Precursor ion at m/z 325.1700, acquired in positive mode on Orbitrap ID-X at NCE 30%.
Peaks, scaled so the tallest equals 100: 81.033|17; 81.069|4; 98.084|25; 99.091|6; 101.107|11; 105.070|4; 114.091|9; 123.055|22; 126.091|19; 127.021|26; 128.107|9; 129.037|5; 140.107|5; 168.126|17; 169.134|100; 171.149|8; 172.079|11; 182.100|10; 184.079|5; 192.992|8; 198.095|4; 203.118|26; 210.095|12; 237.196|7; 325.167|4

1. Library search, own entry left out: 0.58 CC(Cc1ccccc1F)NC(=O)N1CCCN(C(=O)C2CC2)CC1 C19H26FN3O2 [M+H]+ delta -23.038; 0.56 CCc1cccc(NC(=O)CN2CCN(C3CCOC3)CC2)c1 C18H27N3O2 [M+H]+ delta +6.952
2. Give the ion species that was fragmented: [M+H]+
3. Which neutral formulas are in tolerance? C15H24N4O2S (+2.2 ppm), C20H21FN2O (-3.3 ppm), C14H29ClN2O2S (-3.4 ppm); 16 CHNOPSFCl formulas within 5 ppm
4. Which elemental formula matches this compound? C15H24N4O2S
5. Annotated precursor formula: C15H25N4O2S+
6. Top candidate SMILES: CCCc1nnsc1C(=O)N1CCCN(C2CCOC2)CC1
